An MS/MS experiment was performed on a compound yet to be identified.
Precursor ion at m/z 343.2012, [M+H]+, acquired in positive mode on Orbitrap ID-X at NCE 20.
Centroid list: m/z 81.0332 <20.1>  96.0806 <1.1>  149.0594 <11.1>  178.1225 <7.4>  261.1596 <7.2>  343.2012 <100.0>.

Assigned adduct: [M+H]+. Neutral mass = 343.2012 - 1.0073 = 342.1939 Da.
Candidate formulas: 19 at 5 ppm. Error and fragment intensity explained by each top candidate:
C20H26N2O3 -1.2 ppm, 100%
C14H27N6O2P +1.8 ppm, 100%
C13H23FN8O2 +3.3 ppm, 100%
C17H27FN2O4 -4.6 ppm, 85%
Tie-break: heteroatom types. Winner C20H26N2O3 (-1.2 ppm, RDBE 9); runner-up C14H27N6O2P needs more element kinds.
How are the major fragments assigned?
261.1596 C15H21N2O2+, loss of C5H6O
178.1225 C11H16NO+, loss of C9H11NO2
149.0594 C9H9O2+, loss of C11H18N2O
81.0332 C5H5O+, loss of C15H22N2O2
Suggested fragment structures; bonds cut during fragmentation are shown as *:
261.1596 *N1CCC(CNC(=O)c2ccccc2OCC)CC1
178.1225 *CC1CCN(Cc2ccco2)CC1
149.0594 *C(=O)c1ccccc1OCC
81.0332 *Cc1ccco1
ID: CCOc1ccccc1C(=O)NCC1CCN(Cc2ccco2)CC1  FORMULA: C20H26N2O3
